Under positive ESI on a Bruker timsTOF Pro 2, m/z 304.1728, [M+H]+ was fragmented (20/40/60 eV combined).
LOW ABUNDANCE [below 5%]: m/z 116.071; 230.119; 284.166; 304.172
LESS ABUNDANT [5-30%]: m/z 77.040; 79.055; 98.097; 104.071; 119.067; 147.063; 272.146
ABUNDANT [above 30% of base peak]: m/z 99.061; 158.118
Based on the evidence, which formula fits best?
C15H23F2NO3
SMILES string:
COC(=O)C(C)N(C(=O)C1CCC(F)(F)CC1)C1CCC1
